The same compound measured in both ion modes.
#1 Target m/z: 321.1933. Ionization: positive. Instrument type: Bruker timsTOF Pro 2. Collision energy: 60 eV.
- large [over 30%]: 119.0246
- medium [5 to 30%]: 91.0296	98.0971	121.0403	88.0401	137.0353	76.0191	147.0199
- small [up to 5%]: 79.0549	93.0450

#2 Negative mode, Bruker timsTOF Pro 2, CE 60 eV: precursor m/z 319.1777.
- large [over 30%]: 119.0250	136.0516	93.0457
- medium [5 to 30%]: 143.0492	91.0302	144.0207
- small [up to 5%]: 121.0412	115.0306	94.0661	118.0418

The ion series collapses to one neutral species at 320.1860 from 321.1933 as [M+H]+; 320.1850 from 319.1777 as [M-H]-.
{"formula": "C16H24N4O3", "fragments": "from the [M+H]+ precursor, 121.0403 C6H5N2O+, 119.0246 C6H3N2O+, 98.0971 C6H12N+, 91.0296 C5H3N2+, 76.0191 C5H2N+", "smiles": "CCCOC1CCCN(C(=O)Nc2ccc(C(N)=O)nc2)CC1"}
